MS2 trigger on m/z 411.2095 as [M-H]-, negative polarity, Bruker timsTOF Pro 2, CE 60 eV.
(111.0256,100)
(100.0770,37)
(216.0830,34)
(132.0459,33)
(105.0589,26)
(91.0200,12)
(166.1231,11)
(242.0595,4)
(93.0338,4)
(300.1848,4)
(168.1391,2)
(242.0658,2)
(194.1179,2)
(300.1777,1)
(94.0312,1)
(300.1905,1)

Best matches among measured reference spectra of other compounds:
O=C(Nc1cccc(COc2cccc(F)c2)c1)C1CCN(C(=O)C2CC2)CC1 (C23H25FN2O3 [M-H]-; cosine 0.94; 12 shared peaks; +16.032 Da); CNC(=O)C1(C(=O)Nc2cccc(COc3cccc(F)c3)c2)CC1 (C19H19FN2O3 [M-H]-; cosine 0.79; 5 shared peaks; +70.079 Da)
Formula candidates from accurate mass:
C24H29FN2O3 (+1.3 ppm), C17H37N2O5PS (+1.7 ppm), C19H33ClN6S (-2.0 ppm), C14H30ClF5N6 (+6.6 ppm), C21H30F6O (-8.0 ppm); 84 CHNOPSFCl formulas within 10 ppm
Q: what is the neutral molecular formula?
C24H29FN2O3
Peak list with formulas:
216.0830 C13H11FNO-, 132.0459 C8H6NO-, 111.0256 C6H4FO-, 105.0589 C7H7N-, 100.0770 C5H10NO-
Predicted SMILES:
c1cc(COc2cccc(F)c2)cc(NC(=O)C2CCN(C(=O)C(C)(C)C)CC2)c1
